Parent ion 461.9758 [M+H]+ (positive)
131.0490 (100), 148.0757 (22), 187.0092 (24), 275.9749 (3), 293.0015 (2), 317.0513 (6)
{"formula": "C18H15Cl4N3OS", "fragments": "187.0092 C7H8ClN2S+, 148.0757 C9H10NO+, 131.0490 C9H7O+", "class": "Cinnamic acid amides", "smiles": "N(C(=O)C=Cc1ccccc1)C(NC(=S)Nc1ccc(Cl)cc1)C(Cl)(Cl)Cl", "instrument": "Orbitrap ID-X", "collision_energy": "NCE 15"}
